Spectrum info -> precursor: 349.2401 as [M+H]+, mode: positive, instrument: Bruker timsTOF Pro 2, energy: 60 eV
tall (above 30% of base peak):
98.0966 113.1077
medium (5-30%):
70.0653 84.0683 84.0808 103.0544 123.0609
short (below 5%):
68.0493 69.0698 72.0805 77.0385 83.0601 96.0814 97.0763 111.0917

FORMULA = C19H29FN4O
SMILES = O=C(NCCc1ccc(F)cc1)N1CCN(CCN2CCCC2)CC1
